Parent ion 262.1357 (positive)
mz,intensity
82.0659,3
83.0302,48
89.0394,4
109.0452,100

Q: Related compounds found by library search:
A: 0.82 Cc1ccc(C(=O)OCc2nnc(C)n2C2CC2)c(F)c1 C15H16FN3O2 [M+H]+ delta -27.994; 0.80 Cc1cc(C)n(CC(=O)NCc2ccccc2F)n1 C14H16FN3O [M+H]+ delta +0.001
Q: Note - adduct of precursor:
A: [M+H]+
Q: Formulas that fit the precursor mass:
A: C6H18ClF2N7 (+1.5 ppm), C14H16FN3O (+2.6 ppm), C7H13F2N9 (+8.5 ppm), C9H19N5O2S (+9.5 ppm); 12 CHNOPSFCl formulas within 10 ppm
Q: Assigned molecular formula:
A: C14H16FN3O
Q: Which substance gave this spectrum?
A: 1-[(3-fluorophenyl)methyl]-4-(1,3,4-oxadiazol-2-yl)piperidine
Q: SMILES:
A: Fc1cccc(CN2CCC(c3nnco3)CC2)c1
Q: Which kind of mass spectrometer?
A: Bruker timsTOF Pro 2
Q: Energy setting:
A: 60 eV
Q: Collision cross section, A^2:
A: 156.1
